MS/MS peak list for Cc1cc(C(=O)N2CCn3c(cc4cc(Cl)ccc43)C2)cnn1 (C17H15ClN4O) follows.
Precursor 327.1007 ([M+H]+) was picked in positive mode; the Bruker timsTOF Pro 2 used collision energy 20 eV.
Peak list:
205.0530	100	C11H10ClN2+
327.1009	99	C17H16ClN4O+
95.0607	89	C5H7N2+
123.0555	40	C6H7N2O+
176.0820	3	C9H10N3O+
